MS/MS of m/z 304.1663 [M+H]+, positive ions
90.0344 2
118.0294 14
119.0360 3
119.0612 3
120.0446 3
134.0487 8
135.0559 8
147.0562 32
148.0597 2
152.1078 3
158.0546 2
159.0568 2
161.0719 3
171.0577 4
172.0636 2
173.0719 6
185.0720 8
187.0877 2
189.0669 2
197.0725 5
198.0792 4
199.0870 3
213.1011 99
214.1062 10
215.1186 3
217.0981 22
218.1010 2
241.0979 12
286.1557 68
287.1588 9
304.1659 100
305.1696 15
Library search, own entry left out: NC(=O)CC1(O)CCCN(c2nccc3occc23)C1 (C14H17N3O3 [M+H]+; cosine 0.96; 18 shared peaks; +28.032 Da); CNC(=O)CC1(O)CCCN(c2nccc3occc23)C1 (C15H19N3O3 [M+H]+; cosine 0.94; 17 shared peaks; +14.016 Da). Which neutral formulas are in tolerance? C8H23ClFN7O2 (+1.5 ppm), C16H21N3O3 (+2.4 ppm), C16H21F4N (-6.6 ppm), C11H19F2N7O (-9.5 ppm); 20 CHNOPSFCl formulas within 10 ppm. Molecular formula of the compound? C16H21N3O3. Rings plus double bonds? 8. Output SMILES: CN(C)C(=O)CC1(O)CCCN(c2nccc3occc23)C1. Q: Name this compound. 2-(1-{furo[3,2-c]pyridin-4-yl}-3-hydroxypiperidin-3-yl)-N,N-dimethylacetamide. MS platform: Bruker timsTOF Pro 2. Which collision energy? 20/40/60 eV combined. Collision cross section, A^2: 165.4.
